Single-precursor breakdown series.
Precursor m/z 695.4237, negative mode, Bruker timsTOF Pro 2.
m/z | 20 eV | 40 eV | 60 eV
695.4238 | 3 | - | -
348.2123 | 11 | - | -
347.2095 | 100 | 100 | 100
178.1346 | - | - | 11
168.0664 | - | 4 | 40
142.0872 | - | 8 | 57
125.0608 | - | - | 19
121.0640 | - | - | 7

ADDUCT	[2M-H]-
FORMULA	C18H28N4O3
SMILES	C1CC(C(=O)O)CCC1NC(=O)Nc1cnn(C(C)CC)c1C1CC1
